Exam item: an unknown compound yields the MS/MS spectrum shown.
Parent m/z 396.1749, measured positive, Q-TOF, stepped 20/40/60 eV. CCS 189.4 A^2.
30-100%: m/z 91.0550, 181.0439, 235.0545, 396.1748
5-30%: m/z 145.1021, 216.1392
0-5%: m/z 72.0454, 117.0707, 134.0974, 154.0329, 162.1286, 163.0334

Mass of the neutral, [M+H]+ basis: 396.1749 - 1.0073 = 395.1676 Da
Mass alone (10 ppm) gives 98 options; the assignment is C22H25N3O2S, error +2.2 ppm, RDBE 12.
Peak-by-peak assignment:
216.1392 C14H18NO+, loss of C8H8N2OS
181.0439 C8H9N2OS+, loss of C14H17NO
145.1021 C11H13+, loss of C11H13N3O2S
117.0707 C9H9+, loss of C13H17N3O2S
91.0550 C7H7+, loss of C15H19N3O2S
Pieces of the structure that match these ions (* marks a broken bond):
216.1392 *CCC(=O)NCC1(c2ccccc2)CCC1
181.0439 *n1cnc2sc(C)c(C)c2c1=O
145.1021 *CC1(c2ccccc2)CCC1
Compound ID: 3-{5,6-dimethyl-4-oxo-3H,4H-thieno[2,3-d]pyrimidin-3-yl}-N-[(1-phenylcyclobutyl)methyl]propanamide; molecular formula C22H25N3O2S; SMILES Cc1sc2ncn(CCC(=O)NCC3(c4ccccc4)CCC3)c(=O)c2c1C
